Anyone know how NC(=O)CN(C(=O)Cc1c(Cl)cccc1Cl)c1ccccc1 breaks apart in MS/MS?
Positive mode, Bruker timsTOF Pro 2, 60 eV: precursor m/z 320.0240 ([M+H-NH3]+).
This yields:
158.9767 703
132.9611 26
124.0070 94
123.0001 186
106.0655 999
99.0002 43
89.0386 71
79.0540 164
77.0386 335
CCS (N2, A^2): 162.4
